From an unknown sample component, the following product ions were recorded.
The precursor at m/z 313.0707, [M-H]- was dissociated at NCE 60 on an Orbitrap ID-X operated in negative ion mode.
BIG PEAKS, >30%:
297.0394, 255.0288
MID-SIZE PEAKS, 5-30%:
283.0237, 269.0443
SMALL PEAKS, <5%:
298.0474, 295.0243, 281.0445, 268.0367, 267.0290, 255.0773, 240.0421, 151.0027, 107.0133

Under [M-H]-, neutral M equals 313.0707 + 1.0073 = 314.0780 Da.
How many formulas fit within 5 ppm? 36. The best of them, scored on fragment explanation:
C15H16F2O3S -2.7 ppm, 99%
C9H15F5O6 -2.9 ppm, 98%
C17H14O6 -3.4 ppm, 99%
C8H16FN4O6P -3.7 ppm, 99%
Tie-break: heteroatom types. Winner C17H14O6 (-3.4 ppm, RDBE 11); runner-up C15H16F2O3S needs more element kinds.
Given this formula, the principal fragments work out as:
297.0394 C16H9O6-, loss of CH4
283.0237 C15H7O6-, loss of C2H6
269.0443 C15H9O5-, loss of C2H4O
268.0367 C15H8O5-, loss of C2H5O
255.0288 C14H7O5-, loss of C3H6O
So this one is Velutin, C17H14O6, with SMILES COc1cc(O)c2c(=O)cc(-c3ccc(O)c(OC)c3)oc2c1.
Biosynthesis-based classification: Shikimates and Phenylpropanoids / Flavonoids
Taxa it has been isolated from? Lethedon tannensis, Artemisia gmelinii, Vernonanthura nudiflora, Chromolaena meridensis and 10 more
